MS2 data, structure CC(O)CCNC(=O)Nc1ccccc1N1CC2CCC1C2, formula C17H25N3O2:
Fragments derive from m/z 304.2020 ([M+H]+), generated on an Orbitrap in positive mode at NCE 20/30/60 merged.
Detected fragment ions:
short: 121.0758 109.0757 90.0913 | medium: 304.2024 189.1387 147.0552 135.0551 119.0601 79.0539 | tall: 215.1181 81.0696
